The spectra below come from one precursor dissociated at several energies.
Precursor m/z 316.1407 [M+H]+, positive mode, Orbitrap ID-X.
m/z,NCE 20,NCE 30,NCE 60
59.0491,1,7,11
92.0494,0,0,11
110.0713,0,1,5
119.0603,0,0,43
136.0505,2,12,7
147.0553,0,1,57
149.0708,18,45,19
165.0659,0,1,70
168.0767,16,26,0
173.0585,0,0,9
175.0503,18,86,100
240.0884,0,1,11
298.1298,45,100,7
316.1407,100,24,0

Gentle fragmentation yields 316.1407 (C15H18N5O3+) as the main ion, while stronger fragmentation makes 175.0503 (C9H7N2O2+) the main ion.
{"fragments": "298.1298 C15H16N5O2+; 240.0884 C12H10N5O+; 175.0503 C9H7N2O2+; 168.0767 C7H10N3O2+; 149.0708 C8H9N2O+; 147.0553 C8H7N2O+; 136.0505 C6H6N3O+; 119.0603 C7H7N2+", "formula": "C15H17N5O3", "smiles": "c1(C(=O)Nc2ccn(CCOC)n2)ccc2c(c1)[nH]c(=O)n2C"}
